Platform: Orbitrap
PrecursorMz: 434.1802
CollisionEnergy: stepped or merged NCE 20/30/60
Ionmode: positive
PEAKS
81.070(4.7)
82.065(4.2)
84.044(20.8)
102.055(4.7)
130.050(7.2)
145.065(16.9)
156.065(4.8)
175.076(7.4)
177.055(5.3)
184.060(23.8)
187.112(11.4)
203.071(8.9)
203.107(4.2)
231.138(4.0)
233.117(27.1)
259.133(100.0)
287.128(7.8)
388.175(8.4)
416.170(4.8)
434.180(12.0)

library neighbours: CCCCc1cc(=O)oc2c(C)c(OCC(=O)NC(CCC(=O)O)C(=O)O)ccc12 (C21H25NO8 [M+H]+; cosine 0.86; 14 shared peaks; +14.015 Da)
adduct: [M+H]+
neutral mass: 433.1737
candidate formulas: C16H28FN7O2S2 (-0.2 ppm), C17H27F4NO7 (+1.3 ppm), C22H27NO8 (-1.7 ppm), C18H23N7O6 (+4.5 ppm); 79 CHNOPSFCl formulas within 5 ppm
formula: C22H27NO8
fragments: 388.175 C21H26NO6+, 259.133 C16H19O3+, 233.117 C14H17O3+, 203.071 C12H11O3+, 187.112 C13H15O+, 184.060 C8H10NO4+, 145.065 C10H9O+, 84.044 C4H6NO+
class: Carboxylic acids and derivatives
smiles: CCCCc1cc(=O)oc2c(C)c(OC(C)C(=O)NC(CCC(=O)O)C(=O)O)ccc12
name: EiM07-16994
